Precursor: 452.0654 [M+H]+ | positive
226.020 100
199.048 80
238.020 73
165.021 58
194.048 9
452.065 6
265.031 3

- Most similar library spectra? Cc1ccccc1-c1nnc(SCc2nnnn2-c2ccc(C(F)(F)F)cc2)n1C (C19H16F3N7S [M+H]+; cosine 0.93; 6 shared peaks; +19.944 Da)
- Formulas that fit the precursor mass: C17H11F2N5O8 (+1.2 ppm), C18H13ClF3N7S (-2.8 ppm), C14H18ClN5O8S (+3.7 ppm); 177 CHNOPSFCl formulas within 5 ppm
- Formula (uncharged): C18H13ClF3N7S
- Label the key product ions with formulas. 238.020 C10H9ClN3S+, 226.020 C9H9ClN3S+, 194.048 C9H9ClN3+
- Neutral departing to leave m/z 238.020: C8H5F3N4
- Write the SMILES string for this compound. Cn1c(SCc2nnnn2-c2ccc(C(F)(F)F)cc2)nnc1-c1ccccc1Cl
- Instrument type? Orbitrap ID-X
- Energy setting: 20% (normalized)
